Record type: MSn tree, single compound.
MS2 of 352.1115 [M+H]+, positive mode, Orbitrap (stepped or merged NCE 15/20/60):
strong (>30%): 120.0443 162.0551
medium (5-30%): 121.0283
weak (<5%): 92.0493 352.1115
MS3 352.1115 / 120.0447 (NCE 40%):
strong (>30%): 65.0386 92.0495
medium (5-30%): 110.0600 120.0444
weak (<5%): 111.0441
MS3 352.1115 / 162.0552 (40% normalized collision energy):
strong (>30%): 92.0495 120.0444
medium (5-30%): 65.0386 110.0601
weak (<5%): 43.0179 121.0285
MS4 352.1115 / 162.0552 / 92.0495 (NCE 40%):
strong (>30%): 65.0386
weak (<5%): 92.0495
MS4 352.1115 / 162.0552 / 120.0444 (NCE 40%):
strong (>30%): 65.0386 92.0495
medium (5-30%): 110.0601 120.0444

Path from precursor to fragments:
C19H18N3O2S+, minus C12H12N2OS gives C7H6NO+
C19H18N3O2S+, minus C10H10N2S gives C9H8NO2+, minus C3H2O2 gives C6H6N+
C19H18N3O2S+, minus C10H10N2S gives C9H8NO2+, minus C2H2O gives C7H6NO+
1. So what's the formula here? C19H17N3O2S
2. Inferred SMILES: O=C(C)Nc1ccc(C(=O)Nc2cc(-c3cccs3)ccc2N)cc1
